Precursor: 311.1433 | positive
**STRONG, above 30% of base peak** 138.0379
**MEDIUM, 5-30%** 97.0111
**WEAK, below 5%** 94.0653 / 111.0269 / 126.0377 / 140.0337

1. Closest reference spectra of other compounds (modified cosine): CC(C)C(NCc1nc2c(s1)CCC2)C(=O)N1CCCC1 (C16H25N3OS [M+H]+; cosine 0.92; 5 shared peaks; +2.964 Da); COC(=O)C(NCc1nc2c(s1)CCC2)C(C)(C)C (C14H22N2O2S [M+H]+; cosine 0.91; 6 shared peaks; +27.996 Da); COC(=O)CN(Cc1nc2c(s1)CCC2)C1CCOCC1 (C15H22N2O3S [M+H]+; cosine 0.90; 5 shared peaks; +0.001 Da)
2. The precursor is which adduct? [M+H]+
3. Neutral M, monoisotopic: 310.1351
4. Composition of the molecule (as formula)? C15H22N2O3S
5. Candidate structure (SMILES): COC(=O)C1(CNCc2nc3c(s2)CCC3)CCOCC1
6. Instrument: Bruker timsTOF Pro 2
7. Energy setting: 40 eV
8. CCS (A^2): 173.4
